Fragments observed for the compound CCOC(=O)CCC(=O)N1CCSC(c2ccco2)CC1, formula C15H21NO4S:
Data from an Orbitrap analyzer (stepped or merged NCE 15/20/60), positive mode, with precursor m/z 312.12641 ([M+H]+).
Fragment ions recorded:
312.12622	22
266.08477	16
172.04271	41
129.05450	14
126.05461	28
107.04897	100
101.02297	27
79.05389	50
